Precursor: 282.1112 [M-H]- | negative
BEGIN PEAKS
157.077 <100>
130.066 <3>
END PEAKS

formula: C13H13N7O
precursor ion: C13H12N7O-
rdbe: 11
groups: amide, benzene ring, pyrazole
smiles: Cc1cn(-c2ccccc2)nc1C(=O)NCc1nnn[nH]1
instrument: Bruker timsTOF Pro 2
collision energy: 40 eV
ccs: 177.5
